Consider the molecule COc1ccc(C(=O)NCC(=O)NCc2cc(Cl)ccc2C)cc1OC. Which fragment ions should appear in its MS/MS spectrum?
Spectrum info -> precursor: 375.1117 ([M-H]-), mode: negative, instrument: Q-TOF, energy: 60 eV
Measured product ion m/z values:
107.0136|54
121.0313|7 <C7H5O2->
122.0379|100
146.0230|6 <C8H4NO2->
150.0334|27
163.0272|84
178.0502|22 <C9H8NO3->
190.0150|14
